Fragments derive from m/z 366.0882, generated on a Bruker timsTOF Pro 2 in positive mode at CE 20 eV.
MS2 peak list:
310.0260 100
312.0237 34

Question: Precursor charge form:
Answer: [M+Na]+
Question: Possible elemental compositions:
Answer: C16H19ClFNO4 (+0.9 ppm), C13H21F3NO2PS (+2.1 ppm), C14H15F6NO2 (-5.0 ppm); 75 CHNOPSFCl formulas within 10 ppm
Question: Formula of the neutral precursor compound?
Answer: C16H19ClFNO4
Question: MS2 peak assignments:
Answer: 310.0260 C12H11ClFNNaO4+
Question: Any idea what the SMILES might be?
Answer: CC(C)(C)OC(=O)c1c(F)ccc(NC(=O)C2CCCO2)c1Cl
Question: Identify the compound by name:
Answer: tert-butyl 2-chloro-6-fluoro-3-[(2R)-oxolane-2-amido]benzoate
